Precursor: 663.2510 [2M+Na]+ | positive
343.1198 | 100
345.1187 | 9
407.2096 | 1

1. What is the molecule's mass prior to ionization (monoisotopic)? 320.1307
2. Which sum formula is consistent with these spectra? C15H20N4O2S
3. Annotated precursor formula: C30H40N8NaO4S2+
4. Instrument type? Bruker timsTOF Pro 2
5. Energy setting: 40 eV
6. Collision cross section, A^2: 254.1
